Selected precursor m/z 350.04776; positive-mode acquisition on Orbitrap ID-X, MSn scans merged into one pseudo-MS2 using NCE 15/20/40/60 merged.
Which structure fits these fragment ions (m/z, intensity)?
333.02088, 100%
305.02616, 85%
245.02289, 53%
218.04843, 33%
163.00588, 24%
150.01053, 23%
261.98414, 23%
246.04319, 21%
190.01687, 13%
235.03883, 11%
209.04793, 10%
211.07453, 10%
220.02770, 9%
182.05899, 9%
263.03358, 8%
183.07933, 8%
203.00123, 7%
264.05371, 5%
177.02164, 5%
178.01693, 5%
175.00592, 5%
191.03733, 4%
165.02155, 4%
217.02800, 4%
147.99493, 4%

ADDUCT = [M+H]+
NEUTRAL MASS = 349.0400
FRAGMENTS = 333.02088 C14H10ClN4O2S+; 305.02616 C13H10ClN4OS+; 245.02289 C11H6ClN4O+
NEUTRAL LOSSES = H3N (ammonia) to 333.02088; CH3NO (formamide (or NH3 + CO)) to 305.02616
FORMULA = C14H12ClN5O2S
CLASS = Azoles / Pyrazoles
NAME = HS38
SMILES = CC(Sc1nc2c(cnn2-c2cccc(Cl)c2)c(=O)[nH]1)C(N)=O
